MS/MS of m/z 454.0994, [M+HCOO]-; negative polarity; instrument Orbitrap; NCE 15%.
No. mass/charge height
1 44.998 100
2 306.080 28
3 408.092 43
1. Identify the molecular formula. C19H18ClF2N3O3
2. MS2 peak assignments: 408.092 C19H17ClF2N3O3-; 44.998 CHO2-
3. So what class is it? Quinolines and derivatives / Quinoline carboxylic acids
4. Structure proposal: O=c1c(C(=O)O)cn(C2CC2F)c2c(Cl)c(N3CC(N)C4(CC4)C3)c(F)cc12
5. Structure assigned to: Sitafloxacin
